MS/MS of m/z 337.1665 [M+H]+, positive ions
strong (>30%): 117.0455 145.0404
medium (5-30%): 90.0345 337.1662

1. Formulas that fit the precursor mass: C19H20N4O2 (+1.8 ppm), C11H25ClN8S (-5.7 ppm), C12H17FN10O (+6.4 ppm), C12H25FN6S2 (+7.8 ppm), C15H16N10 (+9.8 ppm); 44 CHNOPSFCl formulas within 10 ppm
2. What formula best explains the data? C19H20N4O2
3. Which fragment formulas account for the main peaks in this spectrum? 145.0404 C8H5N2O+, 117.0455 C7H5N2+, 90.0345 C6H4N+
4. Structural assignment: COc1cccc(N2CCN(C(=O)c3ccc4[nH]cnc4c3)CC2)c1
5. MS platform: Bruker timsTOF Pro 2
6. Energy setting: stepped 20/40/60 eV
7. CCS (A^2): 187.7
